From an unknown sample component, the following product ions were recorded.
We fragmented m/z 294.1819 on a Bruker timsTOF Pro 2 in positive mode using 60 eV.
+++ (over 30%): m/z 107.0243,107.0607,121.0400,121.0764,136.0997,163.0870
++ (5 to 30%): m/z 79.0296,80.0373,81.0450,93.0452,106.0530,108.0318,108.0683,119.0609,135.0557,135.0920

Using [M+H]+, the arithmetic 294.1819 - 1.0073 gives 293.1746 Da for M.
Candidate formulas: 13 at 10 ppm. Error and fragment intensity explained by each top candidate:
C8H23N9OS 0.0 ppm, 19%
C15H23N3O3 +2.3 ppm, 100%
C9H24N7O2P +5.8 ppm, 24%
C13H20FN7 -6.1 ppm, 62%
C8H20FN9O2 +7.6 ppm, 36%
Chosen: C15H23N3O3. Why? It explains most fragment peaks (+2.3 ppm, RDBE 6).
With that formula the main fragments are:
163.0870 C9H11N2O+, loss of C6H13NO2
121.0764 C7H9N2+, loss of C8H15NO3
121.0400 C6H5N2O+, loss of C9H19NO2
107.0607 C6H7N2+, loss of C9H17NO3
107.0243 C5H3N2O+, loss of C10H21NO2
Structural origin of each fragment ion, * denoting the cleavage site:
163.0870 *C(=O)c1cnc2n1CCCCC2
The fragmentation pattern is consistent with COCC1COCCN1C(=O)c1cnc2n1CCCCC2, formula C15H23N3O3.
The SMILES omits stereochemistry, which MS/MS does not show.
